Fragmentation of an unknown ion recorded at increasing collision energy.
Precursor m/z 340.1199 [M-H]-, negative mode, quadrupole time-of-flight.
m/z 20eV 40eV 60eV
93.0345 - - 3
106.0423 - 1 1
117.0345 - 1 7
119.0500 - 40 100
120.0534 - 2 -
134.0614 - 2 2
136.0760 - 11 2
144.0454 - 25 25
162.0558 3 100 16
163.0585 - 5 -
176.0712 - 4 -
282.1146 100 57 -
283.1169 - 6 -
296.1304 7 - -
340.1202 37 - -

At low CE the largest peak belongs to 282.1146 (C17H16NO3-); by high CE, 119.0500 (C8H7O-) is largest.
{"fragments": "282.1146 C17H16NO3-, 162.0558 C9H8NO2-, 144.0454 C9H6NO-, 136.0760 C8H10NO-, 119.0500 C8H7O-", "formula": "C19H19NO5", "smiles": "O=C(O)COc1ccc(CCNC(=O)C2Cc3ccccc3O2)cc1", "name": "2-(4-{2-[(2,3-dihydro-1-benzofuran-2-yl)formamido]ethyl}phenoxy)acetic acid"}
